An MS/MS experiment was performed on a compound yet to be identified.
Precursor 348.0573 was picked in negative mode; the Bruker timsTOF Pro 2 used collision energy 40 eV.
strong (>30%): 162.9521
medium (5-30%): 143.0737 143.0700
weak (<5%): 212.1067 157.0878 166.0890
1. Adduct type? [M-H]-
2. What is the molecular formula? C15H18Cl2FNO3
3. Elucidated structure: O=C(O)C(CNCc1ccc(F)c(Cl)c1Cl)C1CCOCC1
4. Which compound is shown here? 3-{[(2,3-dichloro-4-fluorophenyl)methyl]amino}-2-(oxan-4-yl)propanoic acid
